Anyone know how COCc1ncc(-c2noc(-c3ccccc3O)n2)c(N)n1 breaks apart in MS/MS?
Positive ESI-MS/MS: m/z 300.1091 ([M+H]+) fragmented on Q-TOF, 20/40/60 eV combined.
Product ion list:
300.110 100
121.029 65
148.062 35
180.089 13
93.034 11
268.083 6
149.060 5
65.039 3
Collision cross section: 167.1
